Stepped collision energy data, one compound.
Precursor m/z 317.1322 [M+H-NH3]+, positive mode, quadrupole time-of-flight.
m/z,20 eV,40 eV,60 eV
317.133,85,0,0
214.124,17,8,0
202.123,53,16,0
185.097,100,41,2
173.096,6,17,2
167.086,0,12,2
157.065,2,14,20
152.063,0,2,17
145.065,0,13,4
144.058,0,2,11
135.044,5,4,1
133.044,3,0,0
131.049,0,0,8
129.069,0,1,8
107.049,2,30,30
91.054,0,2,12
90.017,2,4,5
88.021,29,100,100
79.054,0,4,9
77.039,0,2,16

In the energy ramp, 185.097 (C13H13O+) starts as the base peak and 88.021 (C3H6NS+) ends as it.
1. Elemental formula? C17H23N3O2S
2. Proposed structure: O=C(C1CSCN1)N1CCC2(CC1)CC(N)c1ccccc1O2
